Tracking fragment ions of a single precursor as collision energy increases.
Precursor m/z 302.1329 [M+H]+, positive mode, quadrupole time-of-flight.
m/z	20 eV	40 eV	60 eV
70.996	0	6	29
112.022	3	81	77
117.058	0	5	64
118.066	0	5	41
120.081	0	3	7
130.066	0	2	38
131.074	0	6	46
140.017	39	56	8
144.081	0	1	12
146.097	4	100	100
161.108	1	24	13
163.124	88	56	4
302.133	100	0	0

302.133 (C16H20N3OS+) is most intense at low collision energy but is overtaken by 146.097 (C10H12N+) at high collision energy.
Question: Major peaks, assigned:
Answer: 163.124 C10H15N2+, 161.108 C10H13N2+, 146.097 C10H12N+, 144.081 C10H10N+, 140.017 C6H6NOS+, 131.074 C9H9N+, 130.066 C9H8N+, 118.066 C8H8N+
Question: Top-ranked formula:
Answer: C16H19N3OS
Question: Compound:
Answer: 2-(2-methyl-1,3-thiazol-4-yl)-1-[4-(pyridin-2-yl)piperidin-1-yl]ethan-1-one
Question: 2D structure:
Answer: c1(C)nc(CC(=O)N2CCC(c3ccccn3)CC2)cs1
